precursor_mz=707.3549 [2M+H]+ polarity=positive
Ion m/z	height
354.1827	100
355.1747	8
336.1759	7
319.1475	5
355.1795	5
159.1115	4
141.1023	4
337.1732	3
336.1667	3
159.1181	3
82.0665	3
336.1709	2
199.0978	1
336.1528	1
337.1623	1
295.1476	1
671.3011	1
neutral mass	353.1739
formula	C20H23N3O3
smiles	Cc1ccc(-c2cncc(C(=O)N3CCCC(O)(CC(N)=O)C3)c2)cc1
instrument	Bruker timsTOF Pro 2
collision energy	40 eV
ccs	267.2
